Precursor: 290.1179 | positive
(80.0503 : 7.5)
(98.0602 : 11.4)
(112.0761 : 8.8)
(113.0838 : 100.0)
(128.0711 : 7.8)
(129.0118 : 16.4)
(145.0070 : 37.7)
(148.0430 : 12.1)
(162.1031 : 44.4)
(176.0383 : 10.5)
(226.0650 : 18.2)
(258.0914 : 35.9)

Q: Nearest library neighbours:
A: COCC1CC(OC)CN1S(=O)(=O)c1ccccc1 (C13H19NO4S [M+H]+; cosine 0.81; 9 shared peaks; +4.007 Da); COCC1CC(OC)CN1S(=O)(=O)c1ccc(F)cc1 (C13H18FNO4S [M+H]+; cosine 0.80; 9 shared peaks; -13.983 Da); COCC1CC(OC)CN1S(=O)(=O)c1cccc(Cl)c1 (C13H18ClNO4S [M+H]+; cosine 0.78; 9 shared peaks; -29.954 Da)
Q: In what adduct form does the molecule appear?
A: [M+H]+
Q: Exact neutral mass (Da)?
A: 289.1096
Q: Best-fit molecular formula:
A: C11H19N3O4S
Q: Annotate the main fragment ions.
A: 258.0914 C10H16N3O3S+; 226.0650 C9H12N3O2S+; 176.0383 C6H10NO3S+; 148.0430 C5H10NO2S+; 145.0070 C4H5N2O2S+; 129.0118 C4H5N2OS+; 113.0838 C6H11NO+; 98.0602 C5H8NO+
Q: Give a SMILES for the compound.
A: COCC1CC(OC)CN1S(=O)(=O)c1cnn(C)c1
Q: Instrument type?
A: Bruker timsTOF Pro 2
Q: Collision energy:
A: 20 eV
Q: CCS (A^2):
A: 157.2
